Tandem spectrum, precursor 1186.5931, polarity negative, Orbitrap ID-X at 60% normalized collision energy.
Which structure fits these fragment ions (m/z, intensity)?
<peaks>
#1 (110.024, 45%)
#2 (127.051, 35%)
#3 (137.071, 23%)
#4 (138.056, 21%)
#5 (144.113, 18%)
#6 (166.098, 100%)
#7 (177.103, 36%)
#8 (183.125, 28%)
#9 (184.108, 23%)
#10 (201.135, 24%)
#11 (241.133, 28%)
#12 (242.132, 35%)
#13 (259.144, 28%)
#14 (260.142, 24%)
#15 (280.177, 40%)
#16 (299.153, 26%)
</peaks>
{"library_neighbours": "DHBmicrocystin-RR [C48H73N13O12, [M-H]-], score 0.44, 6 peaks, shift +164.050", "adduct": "[M-H]-", "formula": "C54H85N13O15S", "fragments": "138.056 C7H8NO2-; 127.051 C5H7N2O2-; 110.024 C5H4NO2-", "smiles": "CCC(C)C(NC(=O)C(Cc1ccccc1)NC(=O)C(C)NC(=O)C(CC(=O)O)NC(=O)C(CCCCN)NC(=O)C(CO)NC(=O)C1CCCN1C(=O)C1CCC(=O)N1)C(=O)NCC(=O)NC(CC(C)C)C(=O)NC(CCSC)C(N)=O", "name": "Eledoisin"}
